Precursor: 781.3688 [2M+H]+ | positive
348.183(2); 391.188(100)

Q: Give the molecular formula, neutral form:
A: C21H22N6O2
Q: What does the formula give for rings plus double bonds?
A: 14
Q: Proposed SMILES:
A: Cn1ccnc1CNc1ccc(C(=O)Nc2ccc3c(c2)N(C(N)=O)CC3)cc1
Q: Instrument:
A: Bruker timsTOF Pro 2
Q: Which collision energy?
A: 20 eV
Q: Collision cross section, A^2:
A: 276.5
